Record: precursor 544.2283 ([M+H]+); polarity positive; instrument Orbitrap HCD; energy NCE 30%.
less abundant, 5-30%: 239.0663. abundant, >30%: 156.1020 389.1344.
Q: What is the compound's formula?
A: C28H31F6NO3
Q: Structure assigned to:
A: Autotaxin modulator 1
Q: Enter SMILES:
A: CC(c1ccc2ccc(OC3CCC(C(F)(F)F)CC3)c(C(F)(F)F)c2c1)N1C2CCC1CC(C(=O)O)C2
